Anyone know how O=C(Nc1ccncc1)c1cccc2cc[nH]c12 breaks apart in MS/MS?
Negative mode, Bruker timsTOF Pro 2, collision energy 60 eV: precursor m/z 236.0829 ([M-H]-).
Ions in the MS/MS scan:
93.046=1000 (C5H5N2-)
116.050=244 (C8H6N-)
114.034=24 (C8H4N-)
115.042=22 (C8H5N-)
CCS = 149.1
